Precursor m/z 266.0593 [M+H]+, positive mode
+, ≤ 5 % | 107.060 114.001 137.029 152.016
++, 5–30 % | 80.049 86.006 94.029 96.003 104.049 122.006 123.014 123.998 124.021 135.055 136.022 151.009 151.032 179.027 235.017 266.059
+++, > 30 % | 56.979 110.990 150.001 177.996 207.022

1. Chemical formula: C11H11N3O3S
2. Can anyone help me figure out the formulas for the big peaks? 207.022 C9H7N2O2S+; 179.027 C8H7N2OS+; 177.996 C8H4NO2S+; 150.001 C7H4NOS+; 124.021 C6H6NS+
3. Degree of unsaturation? 8
4. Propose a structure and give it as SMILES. CNC(=O)CNC(=O)c1cnc(-c2ccco2)s1
5. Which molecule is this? 2-{[2-(furan-2-yl)-1,3-thiazol-5-yl]formamido}-N-methylacetamide
6. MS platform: Orbitrap ID-X, MSn scans merged into one pseudo-MS2
7. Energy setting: NCE 20/30/40/60 merged
